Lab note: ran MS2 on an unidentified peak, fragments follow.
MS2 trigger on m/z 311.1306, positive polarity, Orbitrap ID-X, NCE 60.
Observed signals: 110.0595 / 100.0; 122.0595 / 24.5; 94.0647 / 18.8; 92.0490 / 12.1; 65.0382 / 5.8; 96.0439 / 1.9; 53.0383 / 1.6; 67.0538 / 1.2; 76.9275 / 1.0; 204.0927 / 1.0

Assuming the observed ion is [M+H]+, M is 311.1306 - 1.0073 = 310.1233 Da.
Of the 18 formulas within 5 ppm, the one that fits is C17H15FN4O (+1.1 ppm, RDBE 12).
Fragment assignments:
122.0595 C7H8NO+, loss of C10H8FN3
110.0595 C6H8NO+, loss of C11H8FN3
94.0647 C6H8N+, loss of C11H8FN3O
92.0490 C6H6N+, loss of C11H10FN3O
Annotated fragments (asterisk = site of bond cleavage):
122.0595 *Cc1cccnc1OC
110.0595 *c1cccnc1OC
94.0647 *Cc1cccnc1*
92.0490 *Cc1cccnc1*
Formula C17H15FN4O - structure COc1ncccc1CNc1ncnc(-c2ccccc2)c1F.
